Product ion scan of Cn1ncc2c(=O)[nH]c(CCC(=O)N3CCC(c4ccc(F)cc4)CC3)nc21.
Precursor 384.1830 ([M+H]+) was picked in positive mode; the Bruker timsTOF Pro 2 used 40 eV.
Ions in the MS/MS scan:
(124.0511, 35), (159.0666, 21) = C8H7N4+, (177.0778, 503), (180.1192, 262) = C11H15FN+
(205.0727, 999) = C9H9N4O2+
CCS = 198.4
